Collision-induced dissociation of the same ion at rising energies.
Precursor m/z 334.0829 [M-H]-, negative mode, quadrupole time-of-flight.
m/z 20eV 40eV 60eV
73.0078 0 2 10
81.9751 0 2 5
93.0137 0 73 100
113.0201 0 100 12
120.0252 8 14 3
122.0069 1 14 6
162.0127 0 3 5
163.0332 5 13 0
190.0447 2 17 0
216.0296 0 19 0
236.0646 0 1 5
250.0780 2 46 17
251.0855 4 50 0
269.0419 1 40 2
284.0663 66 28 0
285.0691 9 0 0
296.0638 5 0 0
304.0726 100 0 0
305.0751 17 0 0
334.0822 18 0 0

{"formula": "C16H15F2N3OS", "smiles": "Cc1nc(NC(CO)c2ccc(F)cc2F)c2c(C)csc2n1"}
